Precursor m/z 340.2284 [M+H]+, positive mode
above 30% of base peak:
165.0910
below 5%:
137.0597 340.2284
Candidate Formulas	C19H30FNO3 (+0.4 ppm), C12H30FN7OS (-1.6 ppm), C15H29N7S (+1.8 ppm), C22H29NO2 (+3.8 ppm), C12H27F2N7O2 (+5.0 ppm); 11 CHNOPSFCl formulas within 5 ppm
Formula	C22H29NO2
Smiles	CCOc1ccc(CNCC2(c3ccccc3)CCCC2)cc1OC
Name	N-(4-Ethoxy-3-methoxybenzyl)(1-phenylcyclopentyl)methanamine
Instrument	Orbitrap ID-X
Collision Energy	15% (normalized)
